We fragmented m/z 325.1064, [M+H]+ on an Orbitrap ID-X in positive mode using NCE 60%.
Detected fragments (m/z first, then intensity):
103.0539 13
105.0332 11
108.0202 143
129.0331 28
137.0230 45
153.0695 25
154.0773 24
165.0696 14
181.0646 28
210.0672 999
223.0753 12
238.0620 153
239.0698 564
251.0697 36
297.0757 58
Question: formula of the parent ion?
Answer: C19H17O5+
Question: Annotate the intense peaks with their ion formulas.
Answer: 297.0757 C17H13O5+; 251.0697 C16H11O3+; 239.0698 C15H11O3+; 238.0620 C15H10O3+; 210.0672 C14H10O2+
Question: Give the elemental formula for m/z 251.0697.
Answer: C16H11O3+
Question: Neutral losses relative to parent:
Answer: C2H4 (ethylene) to 297.0757; C3H6O2 (C3H6O2 (methyl acetate or propionic acid)) to 251.0697
Question: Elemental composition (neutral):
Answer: C19H16O5
Question: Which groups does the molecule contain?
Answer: ester, benzene ring
Question: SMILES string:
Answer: CCOC(=O)COc1ccc2c(=O)cc(-c3ccccc3)oc2c1
Question: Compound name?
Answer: Efloxate
